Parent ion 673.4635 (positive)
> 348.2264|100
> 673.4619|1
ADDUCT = [2M+Na]+
FORMULA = C17H31N3O3
FRAGMENTS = 348.2264 C17H31N3NaO3+
INSTRUMENT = Bruker timsTOF Pro 2
COLLISION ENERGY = 20 eV
CCS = 257.3
